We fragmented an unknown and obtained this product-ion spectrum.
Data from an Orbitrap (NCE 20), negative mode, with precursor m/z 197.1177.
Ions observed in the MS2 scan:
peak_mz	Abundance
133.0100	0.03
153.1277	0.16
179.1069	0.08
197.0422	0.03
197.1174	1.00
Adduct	[M-H]-
Neutral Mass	198.1256
Precursor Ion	C11H17O3-
Fragments	179.1069 C11H15O2-; 153.1277 C10H17O-
Neutral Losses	H2O (water) to 179.1069; CO2 (carbon dioxide) to 153.1277
Formula	C11H18O3
Rdbe	3
Groups	carboxylic acid; alcohol
Smiles	O=C(O)C1CC(O)(C2CCCCC2)C1
